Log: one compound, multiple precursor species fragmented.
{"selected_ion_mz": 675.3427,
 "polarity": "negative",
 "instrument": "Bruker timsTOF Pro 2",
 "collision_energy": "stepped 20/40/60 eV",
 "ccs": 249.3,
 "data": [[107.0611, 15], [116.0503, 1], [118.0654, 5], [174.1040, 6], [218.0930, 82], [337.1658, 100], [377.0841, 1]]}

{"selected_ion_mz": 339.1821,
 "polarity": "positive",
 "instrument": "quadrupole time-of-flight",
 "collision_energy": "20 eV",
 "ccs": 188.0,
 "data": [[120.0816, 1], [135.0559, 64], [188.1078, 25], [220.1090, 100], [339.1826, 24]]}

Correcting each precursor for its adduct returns 338.1750 from 675.3427 as [2M-H]-; 338.1748 from 339.1821 as [M+H]+.
Question: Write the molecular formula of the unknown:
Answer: C19H22N4O2
Question: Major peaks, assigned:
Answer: from the [M+H]+ precursor, 220.1090 C11H14N3O2+, 188.1078 C12H14NO+, 135.0559 C7H7N2O+
Question: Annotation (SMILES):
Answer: O=C(NCCCC(=O)N1CCc2ccccc21)c1cc(C2CC2)[nH]n1
Question: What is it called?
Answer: 5-cyclopropyl-N-[4-(2,3-dihydro-1H-indol-1-yl)-4-oxobutyl]-1H-pyrazole-3-carboxamide
